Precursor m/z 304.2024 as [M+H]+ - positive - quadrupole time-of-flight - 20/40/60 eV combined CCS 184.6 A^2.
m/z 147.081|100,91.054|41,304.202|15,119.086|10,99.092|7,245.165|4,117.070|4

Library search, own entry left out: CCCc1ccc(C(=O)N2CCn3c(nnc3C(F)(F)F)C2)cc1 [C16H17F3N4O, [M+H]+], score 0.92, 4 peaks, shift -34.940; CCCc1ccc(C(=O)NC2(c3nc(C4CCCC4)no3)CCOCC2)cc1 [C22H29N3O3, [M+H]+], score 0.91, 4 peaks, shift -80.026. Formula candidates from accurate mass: C17H25N3O2 (+1.5 ppm), C14H26FN3O3 (-2.3 ppm), C15H30NO3P (-4.0 ppm), C16H30ClNO2 (-4.6 ppm); 10 CHNOPSFCl formulas within 10 ppm. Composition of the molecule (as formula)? C17H25N3O2. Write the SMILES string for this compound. CCCc1ccc(C(=O)N2CCN(CC(=O)NC)CC2)cc1.
